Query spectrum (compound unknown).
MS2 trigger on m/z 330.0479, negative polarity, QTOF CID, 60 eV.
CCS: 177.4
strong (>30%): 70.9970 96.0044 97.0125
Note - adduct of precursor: [M-H]-. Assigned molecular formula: C16H14ClN3OS. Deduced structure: Cc1cc(NC(=O)c2sccc2C)n(-c2cccc(Cl)c2)n1.
